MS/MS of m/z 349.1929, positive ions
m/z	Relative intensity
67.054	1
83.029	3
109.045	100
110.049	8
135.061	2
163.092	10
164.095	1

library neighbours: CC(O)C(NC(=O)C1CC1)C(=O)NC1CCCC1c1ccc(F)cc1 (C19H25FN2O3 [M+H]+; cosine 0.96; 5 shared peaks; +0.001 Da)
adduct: [M+H]+
neutral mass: 348.1849
formula: C19H25FN2O3
smiles: C1CCCC1(C(=O)NCC1(C(N)=O)CCOCC1)c1ccc(F)cc1
instrument: Bruker timsTOF Pro 2
collision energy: 60 eV
ccs: 180.7
